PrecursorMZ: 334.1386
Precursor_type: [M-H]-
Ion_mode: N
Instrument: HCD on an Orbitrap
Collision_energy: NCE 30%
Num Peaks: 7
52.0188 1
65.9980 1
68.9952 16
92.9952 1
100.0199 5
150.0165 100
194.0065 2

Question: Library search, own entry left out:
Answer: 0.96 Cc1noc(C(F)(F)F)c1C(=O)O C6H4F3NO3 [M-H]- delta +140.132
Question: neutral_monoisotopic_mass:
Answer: 335.1457
Question: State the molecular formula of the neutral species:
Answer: C14H20F3N3O3
Question: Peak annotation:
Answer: 68.9952 CF3-
Question: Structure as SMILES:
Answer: Cc1noc(C(F)(F)F)c1C(=O)NCC(C)(C)N1CCOCC1
